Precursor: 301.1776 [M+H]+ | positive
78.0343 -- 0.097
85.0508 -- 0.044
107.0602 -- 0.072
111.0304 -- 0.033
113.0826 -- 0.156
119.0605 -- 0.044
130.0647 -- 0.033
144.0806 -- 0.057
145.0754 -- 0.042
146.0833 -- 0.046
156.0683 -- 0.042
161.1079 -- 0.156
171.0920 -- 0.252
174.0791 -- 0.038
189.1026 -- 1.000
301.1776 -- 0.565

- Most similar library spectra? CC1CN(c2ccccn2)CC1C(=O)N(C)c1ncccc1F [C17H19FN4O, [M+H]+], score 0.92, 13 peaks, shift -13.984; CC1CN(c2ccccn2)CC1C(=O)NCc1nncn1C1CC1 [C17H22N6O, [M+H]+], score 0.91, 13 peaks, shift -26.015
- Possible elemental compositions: C7H22ClFN10 (+0.6 ppm), C15H20N6O (+1.5 ppm), C17H26F2S (-6.7 ppm), C9H25ClN6O3 (+8.9 ppm); 22 CHNOPSFCl formulas within 10 ppm
- What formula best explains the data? C15H20N6O
- Which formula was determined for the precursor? C15H21N6O+
- Determine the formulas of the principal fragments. 189.1026 C11H13N2O+, 171.0920 C11H11N2+, 161.1079 C10H13N2+, 146.0833 C9H10N2+, 144.0806 C10H10N+, 113.0826 C4H9N4+, 107.0602 C6H7N2+, 78.0343 C5H4N+
- Sum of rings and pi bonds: 9
- What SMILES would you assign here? CCn1cnnc1NC(=O)C1CN(c2ccccn2)CC1C
- Which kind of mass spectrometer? Bruker timsTOF Pro 2
- Which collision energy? stepped 20/40/60 eV
- CCS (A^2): 174.7
